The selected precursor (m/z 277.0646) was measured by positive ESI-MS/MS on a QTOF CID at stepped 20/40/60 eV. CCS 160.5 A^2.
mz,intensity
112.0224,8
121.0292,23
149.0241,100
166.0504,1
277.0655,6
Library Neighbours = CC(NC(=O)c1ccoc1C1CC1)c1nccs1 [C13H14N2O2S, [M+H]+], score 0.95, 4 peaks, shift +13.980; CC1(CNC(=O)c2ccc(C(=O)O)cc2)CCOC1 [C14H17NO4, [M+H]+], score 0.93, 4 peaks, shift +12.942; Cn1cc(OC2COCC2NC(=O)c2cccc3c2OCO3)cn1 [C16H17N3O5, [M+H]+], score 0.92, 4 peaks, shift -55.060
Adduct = [M+H]+
Formula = C13H12N2O3S
Fragments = 149.0241 C8H5O3+; 121.0292 C7H5O2+; 112.0224 C5H6NS+
Smiles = CC(NC(=O)c1ccc2c(c1)OCO2)c1nccs1
